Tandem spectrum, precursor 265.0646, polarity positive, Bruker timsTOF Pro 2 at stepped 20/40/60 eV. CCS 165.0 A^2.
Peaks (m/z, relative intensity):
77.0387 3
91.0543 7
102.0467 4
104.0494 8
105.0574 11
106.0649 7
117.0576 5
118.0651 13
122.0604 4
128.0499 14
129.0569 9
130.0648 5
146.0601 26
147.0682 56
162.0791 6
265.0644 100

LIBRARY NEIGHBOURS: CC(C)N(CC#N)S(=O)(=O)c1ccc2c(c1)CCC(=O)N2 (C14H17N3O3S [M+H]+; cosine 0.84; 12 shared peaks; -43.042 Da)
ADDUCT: [M+H]+
NEUTRAL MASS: 264.0569
FORMULA: C12H12N2O3S
FRAGMENTS: 147.0682 C9H9NO+; 146.0601 C9H8NO+; 129.0569 C9H7N+; 128.0499 C9H6N+; 118.0651 C8H8N+; 105.0574 C7H7N+; 104.0494 C7H6N+; 91.0543 C7H7+
DIAGNOSTIC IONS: 91.0543 = benzyl/tropylium
SMILES: C#CCNS(=O)(=O)c1ccc2c(c1)CCC(=O)N2
NAME: 2-oxo-N-(prop-2-yn-1-yl)-1,2,3,4-tetrahydroquinoline-6-sulfonamide
